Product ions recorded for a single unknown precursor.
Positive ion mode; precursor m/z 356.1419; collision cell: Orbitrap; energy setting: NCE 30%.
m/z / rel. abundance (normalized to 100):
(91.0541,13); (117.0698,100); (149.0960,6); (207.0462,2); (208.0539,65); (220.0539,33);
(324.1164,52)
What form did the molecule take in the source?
[M+H]+
Calculate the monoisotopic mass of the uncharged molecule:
355.1354
Best-matching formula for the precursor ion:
C19H22N3O2S+
Write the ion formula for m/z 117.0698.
C9H9+
Any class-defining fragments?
91.0541 = benzyl/tropylium
What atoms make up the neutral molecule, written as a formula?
C19H21N3O2S
Propose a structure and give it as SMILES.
c1ccc(CC(CSc2n[nH]c(-c3ccc(OC)cc3)n2)OC)cc1
